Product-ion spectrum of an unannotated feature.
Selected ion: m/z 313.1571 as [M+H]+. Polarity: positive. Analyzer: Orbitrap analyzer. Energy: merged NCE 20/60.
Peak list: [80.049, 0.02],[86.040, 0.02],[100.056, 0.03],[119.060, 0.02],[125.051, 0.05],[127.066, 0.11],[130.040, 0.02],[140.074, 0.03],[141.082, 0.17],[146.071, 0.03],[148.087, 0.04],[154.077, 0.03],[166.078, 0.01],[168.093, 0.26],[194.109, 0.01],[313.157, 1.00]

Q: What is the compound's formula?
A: C16H17FN6
Q: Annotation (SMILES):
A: Cc1nc(C)c(F)c(N2CCN(c3ccc(C#N)nc3)CC2)n1
